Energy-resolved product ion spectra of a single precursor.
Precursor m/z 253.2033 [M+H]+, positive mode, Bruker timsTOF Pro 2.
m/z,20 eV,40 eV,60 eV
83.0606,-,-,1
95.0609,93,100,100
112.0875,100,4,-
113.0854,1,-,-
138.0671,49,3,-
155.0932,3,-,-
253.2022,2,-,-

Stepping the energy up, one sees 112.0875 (C5H10N3+) lose its lead to 95.0609 (C5H7N2+).
Question: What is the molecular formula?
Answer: C13H24N4O
Question: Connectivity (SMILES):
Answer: C(C)C(CC)(CC)NC(=O)NCc1nccn1C
Question: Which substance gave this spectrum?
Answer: 3-(3-ethylpentan-3-yl)-1-[(1-methyl-1H-imidazol-2-yl)methyl]urea
